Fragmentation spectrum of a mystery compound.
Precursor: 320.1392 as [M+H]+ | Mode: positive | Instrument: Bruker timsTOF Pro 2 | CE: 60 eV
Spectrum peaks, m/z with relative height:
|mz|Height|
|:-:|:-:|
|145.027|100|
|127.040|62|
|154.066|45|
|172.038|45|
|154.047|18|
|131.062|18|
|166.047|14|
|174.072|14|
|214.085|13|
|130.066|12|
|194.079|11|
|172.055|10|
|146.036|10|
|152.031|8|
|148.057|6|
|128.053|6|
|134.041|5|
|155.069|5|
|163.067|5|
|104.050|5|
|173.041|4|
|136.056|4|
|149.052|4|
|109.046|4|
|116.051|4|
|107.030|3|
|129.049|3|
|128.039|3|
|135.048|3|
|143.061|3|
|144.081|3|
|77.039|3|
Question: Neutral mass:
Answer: 319.1308
Question: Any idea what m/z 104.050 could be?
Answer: C4H7FNO+
Question: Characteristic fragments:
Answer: 77.039 = phenyl
Question: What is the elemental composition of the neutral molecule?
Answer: C14H17F4N3O
Question: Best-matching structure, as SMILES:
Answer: c1cccc(N2CCC(NC(=O)NCCF)C2)c1C(F)(F)F
